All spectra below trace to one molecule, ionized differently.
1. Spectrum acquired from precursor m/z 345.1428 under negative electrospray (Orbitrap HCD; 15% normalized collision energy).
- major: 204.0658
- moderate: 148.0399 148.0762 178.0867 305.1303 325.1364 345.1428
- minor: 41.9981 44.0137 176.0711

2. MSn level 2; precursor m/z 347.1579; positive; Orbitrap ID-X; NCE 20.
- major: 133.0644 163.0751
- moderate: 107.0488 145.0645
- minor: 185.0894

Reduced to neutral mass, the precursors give 346.1501 from 345.1428 as [M-H]-; 346.1506 from 347.1579 as [M+H]+.
Formula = C16H21F3N2O3
Fragments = from the [M+H]+ precursor, 185.0894 C6H12F3N2O+; 163.0751 C10H11O2+; 145.0645 C10H9O+; 133.0644 C9H9O+; 107.0488 C7H7O+
Smiles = O1CC(CO)C(NC(=O)NC(C(C)C)C(F)(F)F)c2ccccc21
